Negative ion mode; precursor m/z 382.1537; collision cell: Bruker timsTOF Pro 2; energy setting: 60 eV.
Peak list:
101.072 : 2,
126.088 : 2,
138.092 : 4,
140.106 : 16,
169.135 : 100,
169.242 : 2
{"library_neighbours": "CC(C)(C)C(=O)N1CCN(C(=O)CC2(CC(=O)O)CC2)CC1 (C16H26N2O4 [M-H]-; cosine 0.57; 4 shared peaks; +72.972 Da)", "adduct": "[M+HCOO]-", "formula": "C17H24ClN3O2", "fragments": "169.135 C9H17N2O-; 140.106 C8H14NO-; 138.092 C8H12NO-", "smiles": "c1(CNC(=O)NCCNC(=O)CC2CCCC2)ccccc1Cl", "name": "N-[2-({[(2-chlorophenyl)methyl]carbamoyl}amino)ethyl]-2-cyclopentylacetamide"}
